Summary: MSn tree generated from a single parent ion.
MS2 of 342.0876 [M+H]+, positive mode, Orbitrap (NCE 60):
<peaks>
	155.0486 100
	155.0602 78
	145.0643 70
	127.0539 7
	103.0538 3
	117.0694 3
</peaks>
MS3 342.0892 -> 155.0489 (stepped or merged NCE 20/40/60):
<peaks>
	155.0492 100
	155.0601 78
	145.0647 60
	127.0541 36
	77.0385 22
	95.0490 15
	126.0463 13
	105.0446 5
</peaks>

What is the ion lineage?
C19H17ClNO3+ -(C8H10ClNO2)-> C11H7O+
{"formula": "C19H16ClNO3", "smiles": "COc1cc(OC)c(NC(=O)c2cccc3ccccc23)cc1Cl", "name": "N-(5-chloro-2,4-dimethoxyphenyl)-1-naphthamide"}
